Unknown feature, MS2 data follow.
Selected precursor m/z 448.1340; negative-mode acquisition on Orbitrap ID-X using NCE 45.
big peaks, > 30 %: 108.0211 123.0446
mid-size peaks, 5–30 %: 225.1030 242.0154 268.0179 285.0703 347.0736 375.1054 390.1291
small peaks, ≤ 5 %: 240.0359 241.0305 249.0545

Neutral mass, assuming [M-H]-: 448.1340 + 1.0073 = 449.1413 Da.
Against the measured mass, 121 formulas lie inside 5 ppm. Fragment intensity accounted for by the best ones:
C13H28N3O12P +0.5 ppm, 94%
C15H25FN7O4PS +0.5 ppm, 99%
C24H23N3O4S +0.8 ppm, 100%
C16H19N9O7 +1.2 ppm, 100%
Explained-intensity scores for C24H23N3O4S and C16H19N9O7 are indistinguishable; the molecular formula is C24H23N3O4S (+0.8 ppm, RDBE 15).
Fragment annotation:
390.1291 C22H20N3O2S-, loss of C2H2O2
285.0703 C15H13N2O2S-, loss of C9H9NO2
268.0179 C13H6N3O2S-, loss of C11H16O2
240.0359 C13H8N2OS-, loss of C11H14NO3
225.1030 C14H13N2O-, loss of C10H9NO3S
123.0446 C7H7O2-, loss of C17H15N3O2S
Each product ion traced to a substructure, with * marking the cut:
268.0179 *C(=O)Nc1ccc2c(c1)Sc1ncccc1C(=O)N2*
123.0446 *Oc1ccccc1OC
Candidate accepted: c1cc2c(cc1NC(=O)COc1ccccc1OC)Sc1ncccc1C(=O)N2C(C)C, C24H23N3O4S.
